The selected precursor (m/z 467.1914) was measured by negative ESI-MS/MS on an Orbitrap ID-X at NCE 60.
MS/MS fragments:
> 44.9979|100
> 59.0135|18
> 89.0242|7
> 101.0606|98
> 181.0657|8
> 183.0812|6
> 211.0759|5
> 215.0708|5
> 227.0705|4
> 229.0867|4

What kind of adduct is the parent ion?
[M+HCOO]-
Deduce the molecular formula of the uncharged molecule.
C22H30O8
Inferred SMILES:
C=C1C(=O)OC2C=C(CO)CCC=C(CO)C(OC(C)=O)C(OC(=O)C(C)CC)C12
Organisms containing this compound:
Acanthospermum hispidum
